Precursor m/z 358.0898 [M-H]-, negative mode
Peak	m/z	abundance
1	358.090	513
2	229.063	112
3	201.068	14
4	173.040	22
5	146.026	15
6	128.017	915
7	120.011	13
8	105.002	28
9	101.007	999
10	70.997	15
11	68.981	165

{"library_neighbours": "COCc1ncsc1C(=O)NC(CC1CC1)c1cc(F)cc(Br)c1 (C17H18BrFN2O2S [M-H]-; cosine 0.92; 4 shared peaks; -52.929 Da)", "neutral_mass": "359.0973", "formula": "C14H21N3O4S2", "fragments": "128.017 C5H6NOS-; 68.981 C3HS-", "groups": "amide; methoxy; sulfonamide; piperidine; thiazole", "smiles": "COCc1ncsc1C(=O)NC1CCN(S(=O)(=O)C2CC2)CC1", "instrument": "Bruker timsTOF Pro 2", "collision_energy": "20/40/60 eV combined", "ccs": "183.2"}
